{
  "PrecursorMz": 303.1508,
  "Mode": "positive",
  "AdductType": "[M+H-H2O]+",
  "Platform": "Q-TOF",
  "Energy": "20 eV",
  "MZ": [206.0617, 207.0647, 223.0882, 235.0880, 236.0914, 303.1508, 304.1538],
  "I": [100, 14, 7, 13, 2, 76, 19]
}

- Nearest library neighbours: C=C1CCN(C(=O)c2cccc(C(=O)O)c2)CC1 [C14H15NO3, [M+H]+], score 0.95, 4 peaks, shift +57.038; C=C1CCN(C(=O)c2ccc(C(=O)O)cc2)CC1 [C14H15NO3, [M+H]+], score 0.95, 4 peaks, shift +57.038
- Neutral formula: C17H21FN2O3
- Which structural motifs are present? amide; lactam; alcohol; benzene ring; piperidine; aryl fluoride
- Identify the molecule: 1-[4-fluoro-3-(4-hydroxy-4-methylpiperidine-1-carbonyl)phenyl]pyrrolidin-2-one
- Best-matching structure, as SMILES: CC1(O)CCN(C(=O)c2cc(N3CCCC3=O)ccc2F)CC1
